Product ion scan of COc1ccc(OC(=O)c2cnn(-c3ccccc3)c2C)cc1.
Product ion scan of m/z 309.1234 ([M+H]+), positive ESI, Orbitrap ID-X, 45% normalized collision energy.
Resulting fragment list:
53.0385: 10 | 77.0385: 22 | 79.0541: 18 | 92.0255: 24 | 95.0490: 100 | 105.0446: 38 | 118.0650: 69 | 125.0596: 48 | 134.0599: 9 | 135.0552: 46 | 157.0760: 15 | 158.0837: 62 | 159.0915: 83 | 185.0709: 95 | 203.0812: 9 | 221.1075: 8 | 222.1154: 14 | 250.1100: 12 | 309.1233: 69
